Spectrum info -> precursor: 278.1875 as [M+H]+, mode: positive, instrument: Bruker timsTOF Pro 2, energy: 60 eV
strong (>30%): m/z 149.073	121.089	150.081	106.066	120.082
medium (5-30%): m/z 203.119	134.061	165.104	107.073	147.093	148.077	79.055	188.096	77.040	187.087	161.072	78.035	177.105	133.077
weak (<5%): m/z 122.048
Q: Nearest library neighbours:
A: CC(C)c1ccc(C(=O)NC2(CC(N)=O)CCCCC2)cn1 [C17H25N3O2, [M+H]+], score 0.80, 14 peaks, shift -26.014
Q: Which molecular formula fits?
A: C15H23N3O2
Q: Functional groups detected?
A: amide, pyridine
Q: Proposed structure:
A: CC(C)c1ccc(C(=O)NC(C(N)=O)C(C)(C)C)cn1
